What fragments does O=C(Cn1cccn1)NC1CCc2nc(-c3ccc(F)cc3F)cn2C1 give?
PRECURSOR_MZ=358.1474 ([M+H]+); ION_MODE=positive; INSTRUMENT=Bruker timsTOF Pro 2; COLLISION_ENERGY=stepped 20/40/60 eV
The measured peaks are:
strong (>30%): 233.089 [C13H11F2N2+] 358.148 [C18H18F2N5O+]
medium (5-30%): 154.047 193.058 [C10H7F2N2+] 194.065 [C10H8F2N2+] 207.074 [C11H9F2N2+] 231.074 [C13H9F2N2+] 260.100 [C14H12F2N3+] 262.115 [C14H14F2N3+] 276.095 [C14H12F2N3O+]
weak (<5%): 81.045 [C4H5N2+] 127.036 139.036 218.066 [C12H8F2N2+] 250.116 [C13H14F2N3+] 251.101
Ion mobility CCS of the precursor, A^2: 183.5
